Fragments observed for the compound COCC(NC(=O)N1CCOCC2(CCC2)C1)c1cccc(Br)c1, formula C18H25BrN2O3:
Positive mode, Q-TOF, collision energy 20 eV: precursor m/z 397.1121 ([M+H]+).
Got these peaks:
**+++ (over 30%)** 142.1232 [C8H16NO+]
**++ (5 to 30%)** 81.0700 [C6H9+],168.1024 [C9H14NO2+],185.1285 [C9H17N2O2+],397.1128 [C18H26BrN2O3+]
**+ (up to 5%)** 88.0392 [C3H6NO2+],365.0870 [C17H22BrN2O2+]
Ion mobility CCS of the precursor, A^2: 186.9
